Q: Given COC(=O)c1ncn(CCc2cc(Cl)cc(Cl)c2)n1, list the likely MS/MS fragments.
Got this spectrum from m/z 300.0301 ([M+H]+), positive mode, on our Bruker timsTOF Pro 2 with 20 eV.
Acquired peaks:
mz: 128.0461; 172.9927; 268.0048; 286.0151; 300.0307
I(rel): 5; 11; 100; 4; 29
ion: C4H6N3O2+; C8H7Cl2+; C11H8Cl2N3O+; C11H10Cl2N3O2+; C12H12Cl2N3O2+
Collision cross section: 164.5
